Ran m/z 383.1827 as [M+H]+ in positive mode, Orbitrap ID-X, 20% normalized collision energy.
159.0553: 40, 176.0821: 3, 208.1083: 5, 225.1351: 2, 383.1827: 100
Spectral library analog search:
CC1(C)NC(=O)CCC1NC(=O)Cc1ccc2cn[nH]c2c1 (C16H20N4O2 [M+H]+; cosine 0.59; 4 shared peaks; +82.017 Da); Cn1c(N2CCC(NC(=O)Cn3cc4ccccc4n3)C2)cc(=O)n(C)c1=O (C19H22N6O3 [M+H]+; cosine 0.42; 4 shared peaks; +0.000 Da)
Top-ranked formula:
C19H22N6O3
Precursor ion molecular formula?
C19H23N6O3+
Interpreted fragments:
208.1083 C10H14N3O2+, 176.0821 C9H10N3O+, 159.0553 C9H7N2O+
Tentative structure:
Cn1c(N2CCC(NC(=O)Cc3cn4ccccc4n3)C2)cc(=O)n(C)c1=O
